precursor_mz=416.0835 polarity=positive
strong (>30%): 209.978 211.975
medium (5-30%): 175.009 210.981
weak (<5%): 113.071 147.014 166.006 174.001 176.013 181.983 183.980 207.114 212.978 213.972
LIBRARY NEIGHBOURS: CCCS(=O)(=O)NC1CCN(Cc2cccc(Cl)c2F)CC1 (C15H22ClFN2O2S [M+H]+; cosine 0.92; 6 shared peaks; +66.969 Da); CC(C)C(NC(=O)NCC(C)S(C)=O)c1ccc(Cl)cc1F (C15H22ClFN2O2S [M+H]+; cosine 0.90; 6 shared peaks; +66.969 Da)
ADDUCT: [M+H]+
FORMULA: C20H18ClN3O3S
SMILES: O=C(Oc1ccccc1)N1CCN(C(=O)c2c[nH]cc2-c2ccc(Cl)s2)CC1
INSTRUMENT: Bruker timsTOF Pro 2
COLLISION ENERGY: 40 eV
CCS: 201.7
